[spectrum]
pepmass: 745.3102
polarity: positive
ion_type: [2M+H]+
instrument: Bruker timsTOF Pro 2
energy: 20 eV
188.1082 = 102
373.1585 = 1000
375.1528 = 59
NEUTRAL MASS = 372.1508
FORMULA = C20H24N2O3S
FRAGMENTS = 188.1082 C12H14NO+
SMILES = Cc1ccc(C)c(S(=O)(=O)NC(CN2CCCC2=O)c2ccccc2)c1
NAME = 2,5-dimethyl-N-[2-(2-oxopyrrolidin-1-yl)-1-phenylethyl]benzene-1-sulfonamide
